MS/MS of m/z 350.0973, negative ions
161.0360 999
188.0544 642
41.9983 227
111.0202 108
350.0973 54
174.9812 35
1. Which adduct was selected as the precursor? [M-H]-
2. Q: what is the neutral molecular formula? C19H17N3O2S
3. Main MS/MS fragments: 188.0544 C11H10NS-, 161.0360 C8H5N2O2-, 41.9983 CNO-
4. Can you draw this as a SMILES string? NC(=O)c1cccc(NC(=O)c2c(-n3cccc3)sc3c2CCC3)c1
5. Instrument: Orbitrap ID-X
6. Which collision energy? 30% (normalized)
